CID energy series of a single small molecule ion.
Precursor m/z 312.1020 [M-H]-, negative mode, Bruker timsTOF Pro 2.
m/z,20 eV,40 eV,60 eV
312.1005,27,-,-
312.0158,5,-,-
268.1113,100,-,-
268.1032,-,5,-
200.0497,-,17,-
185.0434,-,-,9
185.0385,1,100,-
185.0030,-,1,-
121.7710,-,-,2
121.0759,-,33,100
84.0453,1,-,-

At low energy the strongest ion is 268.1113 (C12H18N3O2S-), but at high energy 121.0759 (C7H9N2-) outgrows it.
{"fragments": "268.1113 C12H18N3O2S-; 200.0497 C7H10N3O2S-; 185.0385 C7H9N2O2S-; 121.0759 C7H9N2-", "formula": "C13H19N3O4S", "smiles": "CC1CN(S(=O)(=O)c2ccc(N(C)C)nc2)CC1C(=O)O"}
